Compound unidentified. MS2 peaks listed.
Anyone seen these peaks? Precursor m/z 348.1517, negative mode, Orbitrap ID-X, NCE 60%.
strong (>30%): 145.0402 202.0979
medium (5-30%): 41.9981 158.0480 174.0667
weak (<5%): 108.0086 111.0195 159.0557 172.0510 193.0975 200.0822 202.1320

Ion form [M-H]-; neutral M computed as 348.1517 + 1.0073 = 349.1590.
Accurate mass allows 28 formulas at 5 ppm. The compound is C18H21F2N3O2 (-3.5 ppm, 9 rings plus double bonds).
Main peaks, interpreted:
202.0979 C11H12N3O-, loss of C7H8F2O
174.0667 C9H8N3O-, loss of C9H12F2O
158.0480 C9H6N2O-, loss of C9H14F2NO
145.0402 C8H5N2O-, loss of C10H15F2NO
41.9981 CNO-, loss of C17H20F2N2O; cyanate
Product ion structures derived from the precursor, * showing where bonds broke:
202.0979 *N(CC)Cc1nc2ccccc2c(=O)[nH]1
174.0667 *N(*)Cc1nc2ccccc2c(=O)[nH]1
158.0480 *Cc1nc2ccccc2c(=O)[nH]1
145.0402 *c1nc2ccccc2c(=O)[nH]1
The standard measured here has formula C18H21F2N3O2 and structure CCN(Cc1nc2ccccc2c(=O)[nH]1)C(=O)C1CCC(F)(F)CC1.
